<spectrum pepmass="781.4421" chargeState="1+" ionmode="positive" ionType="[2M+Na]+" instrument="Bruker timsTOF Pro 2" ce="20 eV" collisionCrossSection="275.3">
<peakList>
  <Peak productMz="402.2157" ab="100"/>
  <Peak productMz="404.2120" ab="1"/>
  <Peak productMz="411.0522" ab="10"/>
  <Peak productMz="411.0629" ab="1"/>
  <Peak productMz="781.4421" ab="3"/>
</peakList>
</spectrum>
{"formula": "C23H29N3O2", "fragments": "402.2157 C23H29N3NaO2+"}
